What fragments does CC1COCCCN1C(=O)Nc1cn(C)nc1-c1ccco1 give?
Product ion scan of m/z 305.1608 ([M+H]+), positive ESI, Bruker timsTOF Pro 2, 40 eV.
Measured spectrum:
big peaks, above 30% of base peak at m/z 190.061 [C9H8N3O2+] 162.066 [C8H8N3O+] 116.107 [C6H14NO+] 98.097 [C6H12N+].
mid-size peaks, 5-30% at m/z 135.055 [C7H7N2O+] 134.071 [C7H8N3+] 121.040 [C6H5N2O+] 119.061 [C7H7N2+] 93.045 [C5H5N2+] 88.075 [C4H10NO+] 84.045 [C4H6NO+] 72.081 [C4H10N+] 70.065 [C4H8N+].
Collision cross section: 168.2
